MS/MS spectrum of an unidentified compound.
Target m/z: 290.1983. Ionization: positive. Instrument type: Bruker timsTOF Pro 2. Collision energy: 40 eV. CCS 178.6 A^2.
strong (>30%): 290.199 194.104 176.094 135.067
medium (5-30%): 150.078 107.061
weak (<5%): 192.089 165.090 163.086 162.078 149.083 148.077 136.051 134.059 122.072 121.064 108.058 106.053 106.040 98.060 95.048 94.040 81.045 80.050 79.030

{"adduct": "[M+H]+", "formula": "C15H23N5O", "groups": "aniline nitrogen", "smiles": "Cc1nnc2ccc(NCCOC3CCCCCC3)nn12", "name": "N-[2-(cycloheptyloxy)ethyl]-3-methyl-[1,2,4]triazolo[4,3-b]pyridazin-6-amine"}
